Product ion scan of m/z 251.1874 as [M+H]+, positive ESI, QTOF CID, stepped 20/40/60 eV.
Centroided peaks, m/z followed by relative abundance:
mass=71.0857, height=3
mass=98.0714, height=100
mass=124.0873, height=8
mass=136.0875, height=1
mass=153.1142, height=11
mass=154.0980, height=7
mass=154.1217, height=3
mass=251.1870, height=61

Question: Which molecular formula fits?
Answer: C13H22N4O
Question: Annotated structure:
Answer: CCC(C)CC(=O)N1CC(n2nc(C)nc2C)C1
